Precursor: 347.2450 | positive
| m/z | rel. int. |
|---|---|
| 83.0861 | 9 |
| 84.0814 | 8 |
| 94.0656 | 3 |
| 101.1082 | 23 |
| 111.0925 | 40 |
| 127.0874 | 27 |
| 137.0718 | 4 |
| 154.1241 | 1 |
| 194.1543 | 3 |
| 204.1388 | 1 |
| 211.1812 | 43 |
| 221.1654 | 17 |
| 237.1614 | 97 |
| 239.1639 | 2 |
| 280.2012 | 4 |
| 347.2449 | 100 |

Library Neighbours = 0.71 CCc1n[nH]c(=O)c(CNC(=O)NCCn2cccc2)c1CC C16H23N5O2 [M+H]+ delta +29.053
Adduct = [M+H]+
Candidate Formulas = C19H30N4O2 (+2.4 ppm), C18H35ClN2O2 (-2.8 ppm), C9H28F2N10O2 (+3.6 ppm), C16H31F5N2 (-8.7 ppm), C17H29F3N4 (+9.5 ppm); 16 CHNOPSFCl formulas within 10 ppm
Formula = C19H30N4O2
Smiles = O=C(NCCn1cccc1)NC1CCN(C(=O)C2CCCCC2)CC1
Instrument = Bruker timsTOF Pro 2
Collision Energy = 20 eV
Ccs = 184.9
